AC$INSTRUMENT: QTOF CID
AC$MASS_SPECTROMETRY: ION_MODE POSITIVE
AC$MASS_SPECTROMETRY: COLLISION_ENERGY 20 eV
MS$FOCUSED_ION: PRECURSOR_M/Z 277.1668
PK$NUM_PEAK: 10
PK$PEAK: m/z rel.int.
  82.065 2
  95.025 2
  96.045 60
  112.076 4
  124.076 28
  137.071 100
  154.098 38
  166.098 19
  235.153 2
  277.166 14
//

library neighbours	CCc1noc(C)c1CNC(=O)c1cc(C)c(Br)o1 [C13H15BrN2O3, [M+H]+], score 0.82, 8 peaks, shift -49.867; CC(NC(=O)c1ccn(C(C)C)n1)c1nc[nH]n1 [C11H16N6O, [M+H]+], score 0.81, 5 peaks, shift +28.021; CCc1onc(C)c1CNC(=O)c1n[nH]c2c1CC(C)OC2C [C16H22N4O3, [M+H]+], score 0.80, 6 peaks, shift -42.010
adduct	[M+H]+
candidate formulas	C14H20N4O2 (+3.3 ppm), C9H21ClN8 (+6.3 ppm), C9H20F4N4O (+8.0 ppm), C11H24N4O2S (-9.0 ppm), C9H18F2N8 (-9.9 ppm); 10 CHNOPSFCl formulas within 10 ppm
formula	C14H20N4O2
fragments	166.098 C8H12N3O+; 154.098 C7H12N3O+; 137.071 C7H9N2O+; 124.076 C7H10NO+; 96.045 C5H6NO+
smiles	CCc1noc(C)c1CNC(=O)c1ccn(C(C)C)n1
